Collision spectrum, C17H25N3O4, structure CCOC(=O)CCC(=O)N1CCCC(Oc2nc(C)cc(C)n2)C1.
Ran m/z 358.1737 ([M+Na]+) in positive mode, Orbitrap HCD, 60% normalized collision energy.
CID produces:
84.0803; 100 "C5H10N+" | 91.0538; 12 | 101.0229; 30 "C4H5O3+" | 138.0910; 14 "C8H12NO+" | 147.0524; 60 "C6H8N2NaO+" | 184.0962; 10 "C9H14NO3+" | 212.1283; 17 "C11H18NO3+".
